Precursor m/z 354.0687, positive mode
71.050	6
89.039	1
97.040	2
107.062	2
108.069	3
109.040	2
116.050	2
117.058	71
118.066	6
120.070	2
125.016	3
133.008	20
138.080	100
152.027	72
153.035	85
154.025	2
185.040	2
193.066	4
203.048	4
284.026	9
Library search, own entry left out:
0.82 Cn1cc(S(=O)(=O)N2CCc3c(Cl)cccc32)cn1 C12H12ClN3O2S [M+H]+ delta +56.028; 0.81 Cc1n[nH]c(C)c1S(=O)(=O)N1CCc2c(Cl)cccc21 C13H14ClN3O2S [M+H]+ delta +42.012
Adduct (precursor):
[M+H]+
Possible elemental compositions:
C9H18ClF2N3O5S (-2.7 ppm), C10H16N3O9P (-2.8 ppm), C15H16ClN3O3S (+3.8 ppm), C13H12FN5O4S (+5.7 ppm), C19H16NO2PS (-7.1 ppm); 124 CHNOPSFCl formulas within 10 ppm
What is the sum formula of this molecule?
C15H16ClN3O3S
Seeing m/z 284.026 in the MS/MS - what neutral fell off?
C4H6O
Substructure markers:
125.016 = chlorobenzyl
What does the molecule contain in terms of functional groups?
aniline nitrogen; sulfonamide; benzene ring; pyrazole; aryl chloride
Compound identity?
4-chloro-1-{[1-(oxolan-3-yl)-1H-pyrazol-4-yl]sulfonyl}-2,3-dihydro-1H-indole
What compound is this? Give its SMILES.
O=S(=O)(c1cnn(C2CCOC2)c1)N1CCc2c(Cl)cccc21
Which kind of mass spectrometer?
Bruker timsTOF Pro 2
Energy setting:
40 eV
Collision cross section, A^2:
177.5
